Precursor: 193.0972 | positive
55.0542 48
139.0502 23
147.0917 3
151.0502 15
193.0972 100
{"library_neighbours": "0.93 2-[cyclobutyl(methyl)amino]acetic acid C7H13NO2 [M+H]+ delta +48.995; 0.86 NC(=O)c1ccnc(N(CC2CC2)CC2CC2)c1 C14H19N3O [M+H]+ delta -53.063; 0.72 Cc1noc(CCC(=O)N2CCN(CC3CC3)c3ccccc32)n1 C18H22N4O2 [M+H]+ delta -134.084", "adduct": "[M+H]+", "neutral_mass": "192.0899", "formula": "C10H12N2O2", "fragments": "151.0502 C7H7N2O2+, 139.0502 C6H7N2O2+, 55.0542 C4H7+", "groups": "carboxylic acid; pyridine", "smiles": "O=C(O)c1ccnc(NC2CCC2)c1", "instrument": "Orbitrap ID-X", "collision_energy": "NCE 20"}
